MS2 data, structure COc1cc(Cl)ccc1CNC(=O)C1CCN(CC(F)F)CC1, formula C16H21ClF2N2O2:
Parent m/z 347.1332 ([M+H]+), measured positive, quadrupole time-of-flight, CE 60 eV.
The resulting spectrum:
89.039 | 178 / 99.000 | 100 / 125.016 | 999 / 148.094 | 71 "C7H12F2N+" / 155.026 | 116 / 158.078 | 45 "C8H10F2N+"
CCS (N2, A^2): 181.8
